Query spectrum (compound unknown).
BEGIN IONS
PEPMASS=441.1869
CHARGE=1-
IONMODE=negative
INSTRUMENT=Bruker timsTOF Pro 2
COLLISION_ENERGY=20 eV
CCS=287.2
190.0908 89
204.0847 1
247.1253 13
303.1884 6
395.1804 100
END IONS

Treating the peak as [M+HCOO]- leaves a neutral of 441.1869 - 44.9982 = 396.1887 Da.
We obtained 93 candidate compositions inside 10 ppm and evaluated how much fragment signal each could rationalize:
C21H33O3PS -0.3 ppm, 100%
C18H23F3N6O +0.4 ppm, 100%
C20H29FN2O3S +1.0 ppm, 100%
C20H27ClF2N4 -1.3 ppm, 100%
C21H22F2N6 +3.3 ppm, 100%
In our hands C20H29FN2O3S and C21H22F2N6 covered the product ions equally; we went with C20H29FN2O3S (+1.0 ppm, RDBE 7).
Diagnostic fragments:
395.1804 C20H28FN2O3S-, loss of formic acid from the adduct (CH2O2)
303.1884 C18H24FN2O-, loss of C3H6O4S
247.1253 C14H16FN2O-, loss of C7H14O4S
190.0908 C8H16NO2S-, loss of C13H14FNO3
Structural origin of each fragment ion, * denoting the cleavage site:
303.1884 *N(CC(*)(CC)CC)C(=O)NC(c1ccc(F)c(C)c1)C1CC1
190.0908 *N1CCS(=O)(=O)C(CC)(CC)C1
The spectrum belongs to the C20H29FN2O3S compound CCC1(CC)CN(C(=O)NC(c2ccc(F)c(C)c2)C2CC2)CCS1(=O)=O.
